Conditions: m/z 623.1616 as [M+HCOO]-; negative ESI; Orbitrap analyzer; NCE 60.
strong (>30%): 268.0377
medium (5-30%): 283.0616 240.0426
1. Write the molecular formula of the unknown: C27H30O14
2. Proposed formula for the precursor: C28H31O16-
3. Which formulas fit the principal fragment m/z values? 283.0616 C16H11O5-, 268.0377 C15H8O5-, 240.0426 C14H8O4-
4. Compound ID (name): 6''-O-xylosyl-glycitin
5. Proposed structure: COc1cc2c(=O)c(-c3ccc(O)cc3)coc2cc1OC1OC(COC2OCC(O)C(O)C2O)C(O)C(O)C1O
